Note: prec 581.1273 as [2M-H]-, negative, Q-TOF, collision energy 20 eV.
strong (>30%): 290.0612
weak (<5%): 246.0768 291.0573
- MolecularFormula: C13H13N3O3S
